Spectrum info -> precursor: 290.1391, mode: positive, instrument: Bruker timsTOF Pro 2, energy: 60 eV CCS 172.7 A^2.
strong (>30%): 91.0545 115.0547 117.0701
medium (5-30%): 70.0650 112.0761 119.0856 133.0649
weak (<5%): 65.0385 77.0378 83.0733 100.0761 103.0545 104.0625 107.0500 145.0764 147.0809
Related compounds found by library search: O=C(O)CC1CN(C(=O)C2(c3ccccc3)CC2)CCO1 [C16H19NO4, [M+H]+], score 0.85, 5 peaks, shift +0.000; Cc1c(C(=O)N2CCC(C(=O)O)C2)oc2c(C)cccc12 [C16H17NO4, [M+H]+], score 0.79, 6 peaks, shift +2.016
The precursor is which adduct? [M+H]+
Formulas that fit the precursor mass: C9H19N7O2S (-0.9 ppm), C16H19NO4 (+1.4 ppm), C11H22F3NO2S (-1.8 ppm), C11H20ClN5O2 (+4.4 ppm); 22 CHNOPSFCl formulas within 10 ppm
Determine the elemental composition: C16H19NO4
Determine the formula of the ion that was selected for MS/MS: C16H20NO4+
What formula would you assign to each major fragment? 119.0856 C9H11+; 117.0701 C9H9+; 115.0547 C9H7+; 91.0545 C7H7+; 70.0650 C4H8N+
What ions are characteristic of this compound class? 91.0545 = benzyl/tropylium; 77.0378 = phenyl; 70.0650 = pyrrolinium (proline/pyrrolidine immonium)
Structure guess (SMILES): O=C(O)C1CCCN1C(=O)COc1ccc2c(c1)CCC2
